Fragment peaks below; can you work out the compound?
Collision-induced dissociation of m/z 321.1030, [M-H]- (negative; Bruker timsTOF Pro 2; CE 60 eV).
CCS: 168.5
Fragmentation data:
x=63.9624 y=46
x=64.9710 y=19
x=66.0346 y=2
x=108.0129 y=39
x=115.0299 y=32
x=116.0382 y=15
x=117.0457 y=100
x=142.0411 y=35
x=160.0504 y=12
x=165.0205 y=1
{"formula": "C14H18N4O3S", "smiles": "c1n[nH]c2c(C(=O)N3CCC(S(=O)(=O)NCC)C3)cccc12"}
